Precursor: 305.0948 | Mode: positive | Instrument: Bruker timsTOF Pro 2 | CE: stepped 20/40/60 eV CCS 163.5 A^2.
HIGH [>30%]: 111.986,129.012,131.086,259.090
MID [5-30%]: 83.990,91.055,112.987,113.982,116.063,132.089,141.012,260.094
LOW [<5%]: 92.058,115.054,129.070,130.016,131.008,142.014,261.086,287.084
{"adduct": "[M+H]+", "candidate_formulas": "C15H16N2O3S (-2.1 ppm), C8H19ClFN4O3P (+2.6 ppm), C10H19F2O6P (-4.0 ppm), C10H19F3N2OS2 (-5.2 ppm), C11H17F4O3P (+7.8 ppm); 57 CHNOPSFCl formulas within 10 ppm", "formula": "C15H16N2O3S", "precursor_ion": "C15H17N2O3S+", "smiles": "CCC(CNC(=O)c1cscn1)(C(=O)O)c1ccccc1"}
